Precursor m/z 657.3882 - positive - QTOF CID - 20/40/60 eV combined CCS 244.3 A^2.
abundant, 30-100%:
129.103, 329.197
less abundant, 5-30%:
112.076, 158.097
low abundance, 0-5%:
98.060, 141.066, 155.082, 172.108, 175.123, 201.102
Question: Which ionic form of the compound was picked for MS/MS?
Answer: [2M+H]+
Question: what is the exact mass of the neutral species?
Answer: 328.1899
Question: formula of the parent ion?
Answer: C36H49N8O4+
Question: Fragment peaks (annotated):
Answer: 329.197 C18H25N4O2+, 158.097 C11H12N+, 129.103 C6H13N2O+
Question: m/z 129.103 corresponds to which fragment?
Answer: C6H13N2O+
Question: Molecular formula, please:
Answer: C18H24N4O2
Question: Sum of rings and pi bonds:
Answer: 9
Question: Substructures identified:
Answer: lactam; urea; benzene ring; indole
Question: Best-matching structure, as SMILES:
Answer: Cc1cccc2c(CCNC(=O)NC3CCC(=O)N(C)C3)c[nH]c12
Question: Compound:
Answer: 3-[2-(7-methyl-1H-indol-3-yl)ethyl]-1-(1-methyl-6-oxopiperidin-3-yl)urea
